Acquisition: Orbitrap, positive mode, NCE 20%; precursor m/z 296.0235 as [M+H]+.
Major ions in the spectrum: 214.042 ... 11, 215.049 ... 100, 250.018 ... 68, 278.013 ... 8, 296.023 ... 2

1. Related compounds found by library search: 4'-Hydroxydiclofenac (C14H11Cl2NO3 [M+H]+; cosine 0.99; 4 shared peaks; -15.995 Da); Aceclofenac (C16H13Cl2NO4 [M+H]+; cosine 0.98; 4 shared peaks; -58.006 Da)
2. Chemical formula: C14H11Cl2NO2
3. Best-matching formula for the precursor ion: C14H12Cl2NO2+
4. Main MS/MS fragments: 278.013 C14H10Cl2NO+; 250.018 C13H10Cl2N+; 215.049 C13H10ClN+; 214.042 C13H9ClN+
5. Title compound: diclofenac
6. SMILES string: O=C(O)Cc1ccccc1Nc1c(Cl)cccc1Cl
